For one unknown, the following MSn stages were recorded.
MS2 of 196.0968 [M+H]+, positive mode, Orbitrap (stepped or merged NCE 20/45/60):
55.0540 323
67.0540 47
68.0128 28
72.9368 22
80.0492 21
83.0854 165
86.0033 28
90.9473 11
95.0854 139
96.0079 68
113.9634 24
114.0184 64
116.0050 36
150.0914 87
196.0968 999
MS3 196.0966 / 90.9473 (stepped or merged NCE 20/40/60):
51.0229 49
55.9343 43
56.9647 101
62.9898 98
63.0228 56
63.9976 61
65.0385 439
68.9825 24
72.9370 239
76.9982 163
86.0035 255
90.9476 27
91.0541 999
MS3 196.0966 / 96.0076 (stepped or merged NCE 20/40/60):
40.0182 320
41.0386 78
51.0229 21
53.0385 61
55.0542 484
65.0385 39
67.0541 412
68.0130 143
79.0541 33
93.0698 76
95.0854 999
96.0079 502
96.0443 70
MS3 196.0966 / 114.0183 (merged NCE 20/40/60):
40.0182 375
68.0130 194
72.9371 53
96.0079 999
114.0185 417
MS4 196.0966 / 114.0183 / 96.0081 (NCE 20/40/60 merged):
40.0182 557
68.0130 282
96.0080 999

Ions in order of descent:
C10H14NO3+, minus C6H12O gives C4H2NO2+
C10H14NO3+, minus C6H10 gives C4H4NO3+, minus H2O gives C4H2NO2+
Q: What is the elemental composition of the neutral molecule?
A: C10H13NO3
Q: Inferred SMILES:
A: O=C(O)c1coc(C2CCCCC2)n1
